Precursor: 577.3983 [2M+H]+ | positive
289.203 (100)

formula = C16H24N4O
rdbe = 7
instrument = Bruker timsTOF Pro 2
collision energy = 20 eV
ccs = 249.8
